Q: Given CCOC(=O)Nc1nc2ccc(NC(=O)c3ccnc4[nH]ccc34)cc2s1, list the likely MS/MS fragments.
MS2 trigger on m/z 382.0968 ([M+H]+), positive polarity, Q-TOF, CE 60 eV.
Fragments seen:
strong (>30%): 117.0456 [C7H5N2+] 118.0528 [C7H6N2+] 145.0432 165.0349
medium (5-30%): 90.0334 103.0302 106.0293 111.0146 135.0545 137.0170 138.0261 145.0388 164.0293 [C7H6N3S+] 166.0432 [C7H8N3S+] 191.0169 192.0215 [C8H6N3OS+]
